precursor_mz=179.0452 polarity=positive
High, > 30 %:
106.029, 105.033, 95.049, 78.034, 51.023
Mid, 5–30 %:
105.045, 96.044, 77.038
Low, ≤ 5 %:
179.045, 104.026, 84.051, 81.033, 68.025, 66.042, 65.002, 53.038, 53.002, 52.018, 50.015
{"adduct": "[M+H]+", "formula": "C8H6N2O3", "smiles": "n1[nH]c(-c2ccco2)cc1C(=O)O", "instrument": "Orbitrap ID-X", "collision_energy": "NCE 60%"}
